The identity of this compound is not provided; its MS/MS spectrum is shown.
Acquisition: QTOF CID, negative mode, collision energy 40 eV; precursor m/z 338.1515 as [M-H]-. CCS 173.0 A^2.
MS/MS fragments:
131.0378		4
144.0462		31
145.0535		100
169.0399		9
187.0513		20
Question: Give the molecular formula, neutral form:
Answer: C19H21N3O3
Question: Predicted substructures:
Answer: amide, methoxy, benzene ring, pyridine, indole
Question: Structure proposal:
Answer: CCOc1cccc2[nH]cc(CC(=O)NCc3ccncc3OC)c12
